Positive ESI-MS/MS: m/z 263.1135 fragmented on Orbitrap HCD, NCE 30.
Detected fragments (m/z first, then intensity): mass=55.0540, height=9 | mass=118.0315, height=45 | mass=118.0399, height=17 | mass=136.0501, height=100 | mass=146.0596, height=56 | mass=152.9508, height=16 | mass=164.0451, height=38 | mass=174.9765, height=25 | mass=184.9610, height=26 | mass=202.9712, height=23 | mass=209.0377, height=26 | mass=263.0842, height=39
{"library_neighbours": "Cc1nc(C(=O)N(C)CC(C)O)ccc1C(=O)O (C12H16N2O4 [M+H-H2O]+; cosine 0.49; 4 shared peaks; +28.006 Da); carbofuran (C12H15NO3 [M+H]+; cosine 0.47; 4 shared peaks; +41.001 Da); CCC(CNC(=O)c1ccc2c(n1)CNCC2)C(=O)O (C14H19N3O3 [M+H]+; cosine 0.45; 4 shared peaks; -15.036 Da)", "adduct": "[M+H]+", "candidate_formulas": "C12H22O2S2 (+0.4 ppm), C12H14N4O3 (-1.4 ppm), C8H18F3N2O2P (+1.6 ppm), C7H15ClN8O (+1.9 ppm), C7H17F3N4OS (-4.9 ppm); 9 CHNOPSFCl formulas within 5 ppm", "formula": "C12H14N4O3", "rdbe": "8"}
